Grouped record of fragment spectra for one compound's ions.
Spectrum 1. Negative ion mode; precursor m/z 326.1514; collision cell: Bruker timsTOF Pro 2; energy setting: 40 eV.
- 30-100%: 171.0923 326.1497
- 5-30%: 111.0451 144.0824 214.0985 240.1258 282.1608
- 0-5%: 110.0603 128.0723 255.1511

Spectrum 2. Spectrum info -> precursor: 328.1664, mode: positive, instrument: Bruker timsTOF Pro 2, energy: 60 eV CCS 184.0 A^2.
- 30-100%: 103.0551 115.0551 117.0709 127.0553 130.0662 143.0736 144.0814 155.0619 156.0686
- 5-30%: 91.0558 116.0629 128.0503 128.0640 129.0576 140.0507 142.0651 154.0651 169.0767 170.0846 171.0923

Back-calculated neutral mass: 327.1587 from 326.1514 as [M-H]-, 327.1591 from 328.1664 as [M+H]+.
formula: C18H21N3O3
fragments: from the [M+H]+ precursor, 156.0686 C10H8N2+, 155.0619 C10H7N2+, 144.0814 C10H10N+, 130.0662 C9H8N+, 103.0551 C8H7+
smiles: Cc1ccc(C(=O)NC2CCC(C(=O)O)C2)cc1-c1cnn(C)c1
name: rac-(1R,3S)-3-[4-methyl-3-(1-methyl-1H-pyrazol-4-yl)benzamido]cyclopentane-1-carboxylic acid
